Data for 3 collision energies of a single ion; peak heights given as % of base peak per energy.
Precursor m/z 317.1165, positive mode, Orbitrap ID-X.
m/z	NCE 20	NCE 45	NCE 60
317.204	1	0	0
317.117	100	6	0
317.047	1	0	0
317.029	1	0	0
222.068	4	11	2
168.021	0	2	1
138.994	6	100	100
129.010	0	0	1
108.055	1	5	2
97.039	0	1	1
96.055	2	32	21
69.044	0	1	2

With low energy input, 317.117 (C16H18ClN4O+) is the prominent product ion; with high energy input, 138.994 (C7H4ClO+) is.
Which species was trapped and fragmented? [M+H]+. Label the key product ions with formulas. 222.068 C12H13ClNO+, 138.994 C7H4ClO+, 96.055 C4H6N3+. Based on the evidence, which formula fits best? C16H17ClN4O. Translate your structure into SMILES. O=C(c1ccccc1Cl)N1CCC(Nc2ccncn2)CC1.
